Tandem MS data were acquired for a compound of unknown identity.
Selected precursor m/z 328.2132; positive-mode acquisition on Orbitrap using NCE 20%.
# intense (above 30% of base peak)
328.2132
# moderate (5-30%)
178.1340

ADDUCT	[M+H]+
NEUTRAL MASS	327.2059
PRECURSOR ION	C18H26N5O+
FRAGMENTS	178.1340 C10H16N3+
FORMULA	C18H25N5O
SMILES	CCc1cncc(C(=O)NC2CCCN(c3cc(C)nn3C)C2)c1
